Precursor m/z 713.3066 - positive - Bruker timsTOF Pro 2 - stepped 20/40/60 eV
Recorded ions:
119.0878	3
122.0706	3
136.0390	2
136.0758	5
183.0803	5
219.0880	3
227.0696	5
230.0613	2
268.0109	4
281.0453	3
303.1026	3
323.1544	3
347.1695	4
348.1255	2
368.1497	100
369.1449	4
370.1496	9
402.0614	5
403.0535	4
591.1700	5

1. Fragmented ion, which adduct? [2M+Na]+
2. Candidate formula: C19H23NO5
3. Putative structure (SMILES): Cc1cc2occ(CC(=O)N(CC(=O)O)C3CCOCC3)c2cc1C
4. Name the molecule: 2-[2-(5,6-dimethyl-1-benzofuran-3-yl)-N-(oxan-4-yl)acetamido]acetic acid
